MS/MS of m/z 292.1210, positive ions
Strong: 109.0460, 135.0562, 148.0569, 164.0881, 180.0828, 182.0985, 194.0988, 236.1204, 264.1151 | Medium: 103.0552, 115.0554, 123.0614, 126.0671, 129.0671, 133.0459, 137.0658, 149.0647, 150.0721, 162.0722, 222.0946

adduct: [M+H]+
formula: C13H14FN5O2
smiles: O=C(Cn1cnnn1)N1CCOC(c2ccc(F)cc2)C1
name: 1-[2-(4-fluorophenyl)morpholin-4-yl]-2-(1H-1,2,3,4-tetrazol-1-yl)ethan-1-one
instrument: Bruker timsTOF Pro 2
collision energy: 20/40/60 eV combined
ccs: 174.6
